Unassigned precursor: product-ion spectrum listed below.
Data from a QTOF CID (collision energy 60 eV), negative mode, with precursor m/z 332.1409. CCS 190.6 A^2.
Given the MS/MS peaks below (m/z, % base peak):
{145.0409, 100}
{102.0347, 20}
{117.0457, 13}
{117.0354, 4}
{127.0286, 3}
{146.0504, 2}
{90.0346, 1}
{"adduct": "[M-H]-", "formula": "C20H19N3O2", "smiles": "CC1(C)CC(NC(=O)c2n[nH]c(=O)c3ccccc23)c2ccccc21"}
